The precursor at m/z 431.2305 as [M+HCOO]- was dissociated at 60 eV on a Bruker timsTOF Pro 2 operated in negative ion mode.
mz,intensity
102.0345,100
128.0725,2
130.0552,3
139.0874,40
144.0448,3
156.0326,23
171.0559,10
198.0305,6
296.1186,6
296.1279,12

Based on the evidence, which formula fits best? C21H30N4O3. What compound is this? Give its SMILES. CN(Cc1ccc(C#N)cc1)C(=O)NCC1CCCCN1C(=O)OC(C)(C)C.
